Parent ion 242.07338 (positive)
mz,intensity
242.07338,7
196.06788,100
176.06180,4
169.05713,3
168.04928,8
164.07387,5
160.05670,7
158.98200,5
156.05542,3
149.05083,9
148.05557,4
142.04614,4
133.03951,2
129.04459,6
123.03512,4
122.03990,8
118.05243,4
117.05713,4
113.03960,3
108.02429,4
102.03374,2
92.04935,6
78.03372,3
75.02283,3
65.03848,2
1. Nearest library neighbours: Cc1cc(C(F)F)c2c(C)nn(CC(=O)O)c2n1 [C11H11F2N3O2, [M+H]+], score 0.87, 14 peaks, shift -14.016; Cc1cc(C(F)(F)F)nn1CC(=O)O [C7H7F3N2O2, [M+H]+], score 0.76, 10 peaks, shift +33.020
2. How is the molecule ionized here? [M+H]+
3. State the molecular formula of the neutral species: C10H9F2N3O2
4. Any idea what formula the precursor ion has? C10H10F2N3O2+
5. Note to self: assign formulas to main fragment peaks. 196.06788 C9H8F2N3+, 176.06180 C9H7FN3+, 149.05083 C8H6FN2+, 129.04459 C8H5N2+
6. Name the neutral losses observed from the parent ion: CH2O2 (formic acid (or H2O + CO)) to 196.06788
7. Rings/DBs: 7
8. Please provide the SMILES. Cc1nn(CC(=O)O)c2nc(C(F)F)ccc12
9. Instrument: Orbitrap ID-X, MSn scans merged into one pseudo-MS2
10. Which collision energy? merged NCE 20/30/40/60
